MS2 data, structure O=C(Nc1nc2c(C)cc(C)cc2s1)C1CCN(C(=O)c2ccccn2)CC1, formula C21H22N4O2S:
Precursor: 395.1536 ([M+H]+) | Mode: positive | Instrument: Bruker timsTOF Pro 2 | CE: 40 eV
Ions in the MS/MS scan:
- LARGE (above 30% of base peak): 106.029, 179.064, 189.103
- MEDIUM (5-30%): 78.035, 135.056, 217.098, 255.097, 284.086
